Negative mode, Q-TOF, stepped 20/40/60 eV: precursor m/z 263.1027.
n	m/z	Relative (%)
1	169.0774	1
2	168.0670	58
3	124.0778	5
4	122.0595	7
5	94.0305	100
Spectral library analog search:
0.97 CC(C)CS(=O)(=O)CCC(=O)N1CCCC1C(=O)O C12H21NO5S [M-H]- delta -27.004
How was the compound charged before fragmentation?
[M-H]-
If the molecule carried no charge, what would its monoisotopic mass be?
264.1110
Formula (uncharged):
C13H16N2O4
Key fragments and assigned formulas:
168.0670 C8H10NO3-; 124.0778 C7H10NO-; 122.0595 C7H8NO-; 94.0305 C5H4NO-
Annotated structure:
O=C(O)C1CCCN1C(=O)CCn1ccccc1=O
